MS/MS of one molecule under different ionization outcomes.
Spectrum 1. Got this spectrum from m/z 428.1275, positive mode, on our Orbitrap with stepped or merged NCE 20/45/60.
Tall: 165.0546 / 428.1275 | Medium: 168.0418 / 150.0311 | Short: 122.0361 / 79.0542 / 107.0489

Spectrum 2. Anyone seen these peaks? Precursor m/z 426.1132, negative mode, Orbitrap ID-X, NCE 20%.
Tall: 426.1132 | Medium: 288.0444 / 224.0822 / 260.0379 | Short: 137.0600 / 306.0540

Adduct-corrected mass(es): 427.1202 from 428.1275 as [M+H]+, 427.1205 from 426.1132 as [M-H]-.
- Formula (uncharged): C21H21N3O5S
- Which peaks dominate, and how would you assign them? from the [M-H]- precursor, 288.0444 C13H10N3O3S-
- Give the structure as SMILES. CCS(=O)(=O)c1ccc(-c2ccc(NC(=O)c3c(OC)cccc3OC)cc2)nn1
